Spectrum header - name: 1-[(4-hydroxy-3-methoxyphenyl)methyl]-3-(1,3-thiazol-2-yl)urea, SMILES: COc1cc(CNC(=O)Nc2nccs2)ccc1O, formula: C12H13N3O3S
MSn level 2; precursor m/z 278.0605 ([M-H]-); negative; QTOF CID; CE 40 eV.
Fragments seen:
m/e	Relative intensity	label
99.003	100	C3H3N2S-
65.015	22
137.048	9	C7H7NO2-
136.040	5	C7H6NO2-
CCS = 161.0
